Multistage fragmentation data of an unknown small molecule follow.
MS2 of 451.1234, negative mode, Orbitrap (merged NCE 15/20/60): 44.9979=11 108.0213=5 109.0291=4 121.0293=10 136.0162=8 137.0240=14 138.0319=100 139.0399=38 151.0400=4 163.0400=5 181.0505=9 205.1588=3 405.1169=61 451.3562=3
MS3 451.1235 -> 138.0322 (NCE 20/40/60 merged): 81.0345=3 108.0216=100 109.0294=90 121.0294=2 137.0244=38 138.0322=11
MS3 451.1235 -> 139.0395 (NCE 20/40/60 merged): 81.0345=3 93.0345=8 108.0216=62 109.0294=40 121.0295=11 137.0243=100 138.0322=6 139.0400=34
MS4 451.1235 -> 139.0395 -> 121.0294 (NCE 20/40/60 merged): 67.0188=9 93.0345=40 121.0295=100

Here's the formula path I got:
C21H23O11- -(C14H17O8)-> C7H6O3-
C21H23O11- -(C14H16O8)-> C7H7O3- -(H2O)-> C7H5O2-
ADDUCT	[M+HCOO]-
FORMULA	C20H22O9
CLASS	Organic oxygen compounds > Organooxygen compounds > Carbohydrates and carbohydrate conjugates
NAME	Nigracin
SMILES	O=C(OCC1OC(Oc2ccc(O)cc2CO)C(O)C(O)C1O)c1ccccc1
